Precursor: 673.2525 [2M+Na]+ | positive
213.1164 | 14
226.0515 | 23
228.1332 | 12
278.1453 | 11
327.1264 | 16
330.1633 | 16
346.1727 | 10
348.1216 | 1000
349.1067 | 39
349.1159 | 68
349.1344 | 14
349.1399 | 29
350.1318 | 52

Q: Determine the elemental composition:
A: C19H19NO4
Q: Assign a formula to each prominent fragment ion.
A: 348.1216 C19H19NNaO4+
Q: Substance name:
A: 2-[3-(3-methyl-1,2,3,4-tetrahydroisoquinoline-2-carbonyl)phenoxy]acetic acid
Q: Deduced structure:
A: CC1Cc2ccccc2CN1C(=O)c1cccc(OCC(=O)O)c1
Q: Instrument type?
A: Bruker timsTOF Pro 2
Q: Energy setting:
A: 60 eV
Q: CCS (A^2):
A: 260.3
